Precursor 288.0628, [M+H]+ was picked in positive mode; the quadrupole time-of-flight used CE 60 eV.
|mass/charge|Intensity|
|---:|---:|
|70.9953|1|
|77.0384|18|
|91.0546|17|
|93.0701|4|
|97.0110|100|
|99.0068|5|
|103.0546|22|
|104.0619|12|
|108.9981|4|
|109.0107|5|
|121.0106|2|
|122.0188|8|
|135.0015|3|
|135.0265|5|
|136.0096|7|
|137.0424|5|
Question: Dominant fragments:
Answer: 136.0096 C6H4N2S+, 122.0188 C7H6S+, 97.0110 C5H5S+
Question: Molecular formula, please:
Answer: C14H13N3S2
Question: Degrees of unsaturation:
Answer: 10
Question: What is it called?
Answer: N-[cyclopropyl(thiophen-2-yl)methyl]thieno[2,3-d]pyrimidin-4-amine
Question: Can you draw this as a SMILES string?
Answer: c1csc(C(Nc2ncnc3sccc23)C2CC2)c1
